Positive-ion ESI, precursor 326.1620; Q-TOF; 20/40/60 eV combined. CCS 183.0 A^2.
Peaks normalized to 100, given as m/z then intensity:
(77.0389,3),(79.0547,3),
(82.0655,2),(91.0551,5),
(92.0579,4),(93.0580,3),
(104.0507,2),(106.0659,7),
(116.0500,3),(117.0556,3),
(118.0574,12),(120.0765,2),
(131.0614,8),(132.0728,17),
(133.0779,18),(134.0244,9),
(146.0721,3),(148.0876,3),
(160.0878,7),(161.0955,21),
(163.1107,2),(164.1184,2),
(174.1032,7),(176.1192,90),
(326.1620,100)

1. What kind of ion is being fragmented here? [M+H]+
2. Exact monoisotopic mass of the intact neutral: 325.1539
3. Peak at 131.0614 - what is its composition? C8H7N2+
4. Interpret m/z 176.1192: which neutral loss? C7H6N2O2
5. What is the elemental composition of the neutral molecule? C17H19N5O2
6. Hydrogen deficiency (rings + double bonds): 11
7. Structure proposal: Cc1oc(C#N)cc1C(=O)N1CCCC1c1ccc(N(C)C)nn1
8. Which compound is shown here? 4-{2-[6-(dimethylamino)pyridazin-3-yl]pyrrolidine-1-carbonyl}-5-methylfuran-2-carbonitrile
